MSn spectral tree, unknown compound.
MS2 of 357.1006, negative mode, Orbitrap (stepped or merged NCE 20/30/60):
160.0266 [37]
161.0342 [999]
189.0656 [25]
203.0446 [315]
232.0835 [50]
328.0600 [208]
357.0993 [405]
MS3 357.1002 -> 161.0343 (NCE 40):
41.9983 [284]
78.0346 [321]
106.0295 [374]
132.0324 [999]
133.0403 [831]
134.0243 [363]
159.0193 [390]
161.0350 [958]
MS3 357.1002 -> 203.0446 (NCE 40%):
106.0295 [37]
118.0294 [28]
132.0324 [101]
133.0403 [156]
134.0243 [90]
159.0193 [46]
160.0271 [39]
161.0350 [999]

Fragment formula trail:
C19H18ClN2O3- -(C9H11Cl)-> C10H7N2O3-
1. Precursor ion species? [M-H]-
2. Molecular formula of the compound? C19H19ClN2O3
3. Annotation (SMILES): CCOc1ccc2c(c1)C(NC(C)=O)C(=O)N2Cc1cccc(Cl)c1
